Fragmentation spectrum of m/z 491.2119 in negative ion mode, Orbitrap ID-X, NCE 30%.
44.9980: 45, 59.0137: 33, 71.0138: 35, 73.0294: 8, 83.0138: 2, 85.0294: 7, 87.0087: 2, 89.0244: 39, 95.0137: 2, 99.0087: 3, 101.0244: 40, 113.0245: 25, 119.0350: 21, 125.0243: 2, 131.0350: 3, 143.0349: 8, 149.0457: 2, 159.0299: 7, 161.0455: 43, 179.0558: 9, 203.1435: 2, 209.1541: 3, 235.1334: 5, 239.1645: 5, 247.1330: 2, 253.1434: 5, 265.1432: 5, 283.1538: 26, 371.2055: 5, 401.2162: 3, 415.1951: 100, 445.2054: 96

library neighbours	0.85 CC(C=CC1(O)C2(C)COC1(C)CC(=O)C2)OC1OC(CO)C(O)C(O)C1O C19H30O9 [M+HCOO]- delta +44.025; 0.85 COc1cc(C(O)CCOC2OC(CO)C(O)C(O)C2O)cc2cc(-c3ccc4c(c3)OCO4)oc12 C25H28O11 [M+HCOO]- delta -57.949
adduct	[M+HCOO]-
formula	C21H34O10
fragments	445.2054 C21H33O10-, 415.1951 C20H31O9-, 161.0455 C6H9O5-, 101.0244 C4H5O3-, 89.0244 C3H5O3-, 71.0138 C3H3O2-, 59.0137 C2H3O2-, 44.9980 CHO2-
diagnostic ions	113.0245 = hexuronic-acid or hexose ring fragment; 59.0137 = acetate or sugar cross-ring ion
np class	Terpenoids; Sesquiterpenoids; Guaiane sesquiterpenoids
smiles	CC(=O)C1CC(C(C)(C)OC2OC(CO)C(O)C(O)C2O)CCC2(CO)OC(=O)CC12
main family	Asteraceae
